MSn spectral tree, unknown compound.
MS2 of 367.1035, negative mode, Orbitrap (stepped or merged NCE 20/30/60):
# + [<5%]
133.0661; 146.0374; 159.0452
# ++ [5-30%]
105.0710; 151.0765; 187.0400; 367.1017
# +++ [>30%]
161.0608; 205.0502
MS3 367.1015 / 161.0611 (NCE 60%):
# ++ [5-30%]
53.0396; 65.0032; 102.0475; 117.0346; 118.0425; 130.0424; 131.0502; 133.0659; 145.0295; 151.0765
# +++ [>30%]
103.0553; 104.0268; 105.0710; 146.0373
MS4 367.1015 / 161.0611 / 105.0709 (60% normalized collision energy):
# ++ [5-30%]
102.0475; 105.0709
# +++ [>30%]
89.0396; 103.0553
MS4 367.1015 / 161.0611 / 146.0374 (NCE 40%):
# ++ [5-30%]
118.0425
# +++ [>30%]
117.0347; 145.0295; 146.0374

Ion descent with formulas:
C17H19O9-, minus C7H10O7 gives C10H9O2-, minus C2O2 gives C8H9-
C17H19O9-, minus C7H10O7 gives C10H9O2-, minus CH3 gives C9H6O2-
Q: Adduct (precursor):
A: [M-H]-
Q: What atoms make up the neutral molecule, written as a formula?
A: C17H20O9
Q: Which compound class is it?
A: Organic oxygen compounds > Organooxygen compounds > Carbohydrates and carbohydrate conjugates
Q: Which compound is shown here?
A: Cnidioside A
Q: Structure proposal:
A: O=C(O)CCc1cc2ccoc2cc1OC1OC(CO)C(O)C(O)C1O
